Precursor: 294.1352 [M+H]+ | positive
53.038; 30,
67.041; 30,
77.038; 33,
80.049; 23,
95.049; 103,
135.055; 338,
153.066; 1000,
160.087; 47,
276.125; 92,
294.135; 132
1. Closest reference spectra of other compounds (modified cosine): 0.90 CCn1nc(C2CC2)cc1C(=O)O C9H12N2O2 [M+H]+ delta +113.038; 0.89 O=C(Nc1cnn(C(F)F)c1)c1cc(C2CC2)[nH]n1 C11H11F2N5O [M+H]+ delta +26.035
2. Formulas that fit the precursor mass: C8H17ClFN9 (-0.1 ppm), C16H15N5O (+0.9 ppm), C8H16F5N5O (+1.4 ppm), C14H20N3O2P (-4.7 ppm); 10 CHNOPSFCl formulas within 5 ppm
3. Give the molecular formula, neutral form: C16H15N5O
4. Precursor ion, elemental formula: C16H16N5O+
5. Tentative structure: O=C(Nc1cccc(-c2ccn[nH]2)c1)c1n[nH]c2c1CCC2
6. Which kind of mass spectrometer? Orbitrap ID-X
7. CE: merged NCE 20/30/60
